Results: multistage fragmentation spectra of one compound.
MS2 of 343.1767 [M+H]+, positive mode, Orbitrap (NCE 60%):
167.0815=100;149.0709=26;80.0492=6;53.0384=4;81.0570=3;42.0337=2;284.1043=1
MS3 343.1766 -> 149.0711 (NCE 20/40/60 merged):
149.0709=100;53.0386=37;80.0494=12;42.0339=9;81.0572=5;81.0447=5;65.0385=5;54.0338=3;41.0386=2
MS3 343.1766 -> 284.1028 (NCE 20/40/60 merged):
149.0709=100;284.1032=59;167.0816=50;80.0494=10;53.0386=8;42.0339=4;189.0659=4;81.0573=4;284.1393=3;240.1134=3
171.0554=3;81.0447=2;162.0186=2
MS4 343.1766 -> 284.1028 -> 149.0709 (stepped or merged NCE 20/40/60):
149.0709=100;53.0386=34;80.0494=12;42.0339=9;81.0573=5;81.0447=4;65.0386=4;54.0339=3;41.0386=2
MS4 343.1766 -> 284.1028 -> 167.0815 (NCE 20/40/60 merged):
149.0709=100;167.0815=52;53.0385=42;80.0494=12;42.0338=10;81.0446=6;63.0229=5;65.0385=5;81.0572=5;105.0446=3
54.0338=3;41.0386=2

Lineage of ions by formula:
C18H23N4O3+ -(C10H14N2O2)-> C8H9N2O+
C18H23N4O3+ -(C3H9N)-> C15H14N3O3+ -(C7H5NO2)-> C8H9N2O+
formula	C18H22N4O3
smiles	CC(C)Oc1ccc(NC(=O)c2cc(C3CC3)n(C)n2)cc1C(N)=O
